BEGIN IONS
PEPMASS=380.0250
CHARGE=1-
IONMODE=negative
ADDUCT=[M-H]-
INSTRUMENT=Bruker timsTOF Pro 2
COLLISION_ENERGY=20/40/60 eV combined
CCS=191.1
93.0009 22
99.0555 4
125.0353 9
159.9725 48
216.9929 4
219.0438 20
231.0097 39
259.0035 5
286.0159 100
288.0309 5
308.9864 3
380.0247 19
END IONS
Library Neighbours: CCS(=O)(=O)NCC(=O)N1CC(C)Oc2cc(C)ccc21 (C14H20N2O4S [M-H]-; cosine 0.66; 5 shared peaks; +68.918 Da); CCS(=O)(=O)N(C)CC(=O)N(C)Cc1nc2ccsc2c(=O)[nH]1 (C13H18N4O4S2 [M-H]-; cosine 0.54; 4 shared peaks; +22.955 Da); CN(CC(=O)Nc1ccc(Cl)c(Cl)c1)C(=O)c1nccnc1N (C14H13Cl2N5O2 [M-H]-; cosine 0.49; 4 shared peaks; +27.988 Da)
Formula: C13H17Cl2N3O4S
Smiles: CCS(=O)(=O)NCC(=O)N(C)CC(=O)Nc1ccc(Cl)c(Cl)c1
